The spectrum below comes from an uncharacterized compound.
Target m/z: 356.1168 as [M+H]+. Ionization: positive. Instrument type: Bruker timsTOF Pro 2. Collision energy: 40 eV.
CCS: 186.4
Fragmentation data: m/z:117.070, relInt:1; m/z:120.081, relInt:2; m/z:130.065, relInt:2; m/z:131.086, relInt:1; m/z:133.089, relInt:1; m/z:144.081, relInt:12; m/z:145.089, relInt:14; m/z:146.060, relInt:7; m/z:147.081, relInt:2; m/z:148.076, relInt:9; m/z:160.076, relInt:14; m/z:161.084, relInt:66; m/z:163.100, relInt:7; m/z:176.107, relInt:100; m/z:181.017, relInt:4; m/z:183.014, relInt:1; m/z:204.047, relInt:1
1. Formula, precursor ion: C19H19ClN3O2+
2. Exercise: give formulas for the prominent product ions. 181.017 C8H6ClN2O+; 176.107 C11H14NO+; 160.076 C10H10NO+; 148.076 C9H10NO+; 146.060 C9H8NO+; 145.089 C10H11N+; 144.081 C10H10N+
3. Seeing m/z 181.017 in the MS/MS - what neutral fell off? C11H13NO
4. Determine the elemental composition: C19H18ClN3O2
5. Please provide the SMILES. COc1ccc2c(c1NCc1nnc(-c3ccccc3Cl)o1)CCC2
